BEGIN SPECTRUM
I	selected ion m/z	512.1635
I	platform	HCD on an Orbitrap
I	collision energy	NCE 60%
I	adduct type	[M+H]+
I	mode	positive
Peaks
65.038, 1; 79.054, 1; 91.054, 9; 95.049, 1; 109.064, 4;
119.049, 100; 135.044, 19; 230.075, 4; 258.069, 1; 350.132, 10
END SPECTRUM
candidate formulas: C29H25N3O4S (-0.7 ppm), C20H24F3N9S2 (+2.7 ppm), C26H35Cl2NOS2 (+4.9 ppm); 206 CHNOPSFCl formulas within 5 ppm
formula: C29H25N3O4S
diagnostic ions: 135.044 = methylenedioxybenzyl or methoxybenzoyl; 91.054 = benzyl/tropylium
smiles: c1(CC(=O)Nc2nc(-c3ccc4c(c3)CCN4C(=O)c3ccccc3C)c(C)s2)ccc2c(c1)OCO2
